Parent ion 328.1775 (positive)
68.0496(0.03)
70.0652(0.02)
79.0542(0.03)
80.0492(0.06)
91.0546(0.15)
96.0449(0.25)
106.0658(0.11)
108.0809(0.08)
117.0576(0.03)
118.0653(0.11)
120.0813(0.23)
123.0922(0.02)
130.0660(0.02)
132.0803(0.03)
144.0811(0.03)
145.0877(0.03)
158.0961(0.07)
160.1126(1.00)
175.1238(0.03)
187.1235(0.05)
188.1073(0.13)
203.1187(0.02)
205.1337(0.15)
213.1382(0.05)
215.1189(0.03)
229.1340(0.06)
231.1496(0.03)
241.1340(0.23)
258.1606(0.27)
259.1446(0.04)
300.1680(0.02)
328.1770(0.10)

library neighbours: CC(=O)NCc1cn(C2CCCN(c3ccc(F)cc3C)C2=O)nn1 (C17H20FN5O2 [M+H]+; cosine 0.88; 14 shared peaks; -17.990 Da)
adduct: [M+H]+
neutral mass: 327.1695
formula: C17H21N5O2
fragments: 188.1073 C12H14NO+, 160.1126 C11H14N+, 120.0813 C8H10N+, 118.0653 C8H8N+, 108.0809 C7H10N+, 106.0658 C7H8N+, 96.0449 C5H6NO+, 91.0546 C7H7+
smiles: CC(=O)NCc1cn(C2CCCN(c3ccc(C)cc3)C2=O)nn1
name: N-({1-[1-(4-methylphenyl)-2-oxopiperidin-3-yl]-1H-1,2,3-triazol-4-yl}methyl)acetamide
instrument: Bruker timsTOF Pro 2
collision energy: stepped 20/40/60 eV
ccs: 184.2
